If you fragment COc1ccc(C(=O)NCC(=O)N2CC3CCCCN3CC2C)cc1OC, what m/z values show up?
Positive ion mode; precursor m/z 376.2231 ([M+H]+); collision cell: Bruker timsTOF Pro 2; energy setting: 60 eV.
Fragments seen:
- >30%: 137.0603 [C8H9O2+] 165.0554 [C9H9O3+]
- 5-30%: 77.0389 [C6H5+] 79.0547 [C6H7+] 94.0417 98.0966 [C6H12N+] 109.0653 [C7H9O+] 122.0364 138.1280 [C9H16N+] 153.1396 [C9H17N2+] 155.1552 [C9H19N2+]
- <5%: 81.0700 [C6H9+] 84.0808 [C5H10N+] 92.0258 121.0291 [C7H5O2+]
CCS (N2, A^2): 193.1
